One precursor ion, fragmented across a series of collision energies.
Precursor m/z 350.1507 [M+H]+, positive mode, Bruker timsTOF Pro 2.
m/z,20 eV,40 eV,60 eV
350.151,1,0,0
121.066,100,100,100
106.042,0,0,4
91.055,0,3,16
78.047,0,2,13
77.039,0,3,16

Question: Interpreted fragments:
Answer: 121.066 C8H9O+; 91.055 C7H7+; 78.047 C6H6+; 77.039 C6H5+
Question: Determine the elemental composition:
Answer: C20H19N3O3
Question: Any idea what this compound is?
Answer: N-{1-[(4-methoxyphenyl)methyl]-1H-pyrazol-3-yl}-2,3-dihydro-1-benzofuran-3-carboxamide
Question: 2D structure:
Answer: COc1ccc(Cn2ccc(NC(=O)C3COc4ccccc43)n2)cc1
